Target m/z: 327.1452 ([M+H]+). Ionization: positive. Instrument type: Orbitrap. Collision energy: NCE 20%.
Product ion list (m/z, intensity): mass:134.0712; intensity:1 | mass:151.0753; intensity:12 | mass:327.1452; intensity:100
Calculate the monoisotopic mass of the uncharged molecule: 326.1379. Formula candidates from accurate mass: C17H18N4O3 (+0.1 ppm), C15H20F2N4S (+0.8 ppm), C9H20ClFN8O2 (-0.8 ppm), C17H26O2S2 (+1.5 ppm), C14H22ClF3N2O (+2.0 ppm); 25 CHNOPSFCl formulas within 5 ppm. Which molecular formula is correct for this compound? C17H18N4O3. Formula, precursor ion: C17H19N4O3+. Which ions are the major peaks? 151.0753 C9H11O2+. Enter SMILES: COc1ccc(CNC(=O)c2ccc3nc(C)cn3n2)c(OC)c1.
